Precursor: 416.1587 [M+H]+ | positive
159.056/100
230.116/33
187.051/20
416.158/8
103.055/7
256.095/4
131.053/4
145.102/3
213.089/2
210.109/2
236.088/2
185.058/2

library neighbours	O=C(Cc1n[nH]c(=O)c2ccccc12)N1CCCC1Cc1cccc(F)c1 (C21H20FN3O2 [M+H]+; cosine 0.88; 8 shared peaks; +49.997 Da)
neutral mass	415.1508
formula	C22H20F3N3O2
precursor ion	C22H21F3N3O2+
groups	amide; benzene ring; piperidine; trifluoromethyl
smiles	O=C(Cc1n[nH]c(=O)c2ccccc12)N1CCCC(c2cccc(C(F)(F)F)c2)C1
name	4-(2-oxo-2-{3-[3-(trifluoromethyl)phenyl]piperidin-1-yl}ethyl)-1,2-dihydrophthalazin-1-one
instrument	Bruker timsTOF Pro 2
collision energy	40 eV
ccs	275.3
